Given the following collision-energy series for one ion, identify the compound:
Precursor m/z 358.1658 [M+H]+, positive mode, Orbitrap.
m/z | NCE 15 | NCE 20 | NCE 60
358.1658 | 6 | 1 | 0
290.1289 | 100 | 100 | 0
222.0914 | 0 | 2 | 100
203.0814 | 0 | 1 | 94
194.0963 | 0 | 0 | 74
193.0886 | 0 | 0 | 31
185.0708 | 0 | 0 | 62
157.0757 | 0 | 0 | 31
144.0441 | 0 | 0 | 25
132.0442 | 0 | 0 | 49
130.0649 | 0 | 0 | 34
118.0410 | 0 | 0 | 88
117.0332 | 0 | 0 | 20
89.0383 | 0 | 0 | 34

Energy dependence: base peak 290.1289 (C18H16N3O+) at low CE -> 222.0914 (C15H12NO+) at high CE.
Formula	C21H19N5O
Smiles	O=C(Nc1ccc(Cn2ccnc2)cc1)c1cccc(Cn2ccnc2)c1
